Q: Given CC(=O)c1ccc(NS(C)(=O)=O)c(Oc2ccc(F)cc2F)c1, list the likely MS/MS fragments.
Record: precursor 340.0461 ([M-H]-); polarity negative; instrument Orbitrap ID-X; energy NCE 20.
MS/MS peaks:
78.9858;12 (CH3O2S-),
241.0539;10 (C14H8FNO2-),
242.0615;100 (C14H9FNO2-),
262.0677;3 (C14H10F2NO2-),
320.0384;22 (C15H11FNO4S-),
340.0445;9 (C15H12F2NO4S-)
